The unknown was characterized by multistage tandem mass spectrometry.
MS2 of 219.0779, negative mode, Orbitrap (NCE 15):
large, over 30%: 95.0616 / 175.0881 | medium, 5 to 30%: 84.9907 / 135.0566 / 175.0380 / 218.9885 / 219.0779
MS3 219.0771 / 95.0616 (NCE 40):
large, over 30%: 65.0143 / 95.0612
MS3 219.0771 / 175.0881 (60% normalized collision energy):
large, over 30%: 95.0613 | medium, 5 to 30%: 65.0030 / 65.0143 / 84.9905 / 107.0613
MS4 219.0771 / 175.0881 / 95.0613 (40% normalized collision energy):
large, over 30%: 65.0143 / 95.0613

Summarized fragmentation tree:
C11H11N2O3-, minus C6H4O3 gives C5H7N2-
C11H11N2O3-, minus CO2 gives C10H11N2O-, minus C5H4O gives C5H7N2-
Adduct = [M-H]-
Formula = C11H12N2O3
Smiles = Cc1cc(C)n(Cc2ccc(C(=O)O)o2)n1
